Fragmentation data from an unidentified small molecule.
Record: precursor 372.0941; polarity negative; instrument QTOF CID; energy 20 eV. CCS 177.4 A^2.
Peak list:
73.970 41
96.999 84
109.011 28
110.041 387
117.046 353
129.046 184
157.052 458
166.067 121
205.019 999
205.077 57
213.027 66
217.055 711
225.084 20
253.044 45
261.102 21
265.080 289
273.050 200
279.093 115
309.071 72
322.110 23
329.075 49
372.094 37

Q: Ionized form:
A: [M-H]-
Q: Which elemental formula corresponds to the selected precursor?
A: C17H15FN5O2S-
Q: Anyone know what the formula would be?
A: C17H16FN5O2S
Q: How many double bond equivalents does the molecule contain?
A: 12
Q: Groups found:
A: amide, benzene ring, aryl fluoride
Q: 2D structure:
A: c1(CS(=O)C(C)C(=O)Nc2ccccc2F)nnnn1-c1ccccc1
